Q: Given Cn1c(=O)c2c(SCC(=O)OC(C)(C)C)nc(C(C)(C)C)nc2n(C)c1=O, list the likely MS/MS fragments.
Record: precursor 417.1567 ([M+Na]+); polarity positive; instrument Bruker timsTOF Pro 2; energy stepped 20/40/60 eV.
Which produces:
low (<5%): 141.114 | mid (5-30%): 417.159, 363.092, 317.107 | high (>30%): 361.095
